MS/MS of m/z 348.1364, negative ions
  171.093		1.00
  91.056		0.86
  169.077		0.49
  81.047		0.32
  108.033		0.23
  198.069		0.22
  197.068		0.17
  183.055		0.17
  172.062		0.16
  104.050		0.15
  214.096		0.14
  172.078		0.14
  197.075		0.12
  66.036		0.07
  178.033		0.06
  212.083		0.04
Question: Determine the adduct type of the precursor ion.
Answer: [M-H]-
Question: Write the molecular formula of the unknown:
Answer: C20H19N3O3
Question: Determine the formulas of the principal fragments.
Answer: 171.093 C11H11N2-, 169.077 C11H9N2-, 91.056 C7H7-
Question: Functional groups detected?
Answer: carboxylic acid; amide; benzene ring; pyrazole
Question: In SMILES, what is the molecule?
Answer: Cc1c(C(=O)NCc2cccc(C(=O)O)c2)cnn1Cc1ccccc1
Question: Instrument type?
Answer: Bruker timsTOF Pro 2
Question: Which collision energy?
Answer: 40 eV
Question: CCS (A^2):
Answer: 197.9
